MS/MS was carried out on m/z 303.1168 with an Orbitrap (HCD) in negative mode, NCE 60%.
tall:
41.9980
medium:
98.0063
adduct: [M-H]-
candidate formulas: C16H20N2O2S (-1.6 ppm), C11H23F2O5P (-3.4 ppm), C24H16 (-3.7 ppm); 23 CHNOPSFCl formulas within 5 ppm
formula: C16H20N2O2S
fragments: 98.0063 C4H4NS-; 41.9980 CNO-
rdbe: 8
groups: alcohol, urea, benzene ring, thiophene
smiles: CC(O)(CCc1ccccc1)CNC(=O)Nc1cccs1
